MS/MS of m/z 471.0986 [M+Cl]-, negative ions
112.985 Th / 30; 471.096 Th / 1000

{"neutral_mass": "436.1289", "formula": "C22H25ClO7", "instrument": "Orbitrap ID-X", "collision_energy": "merged NCE 15/20/60"}
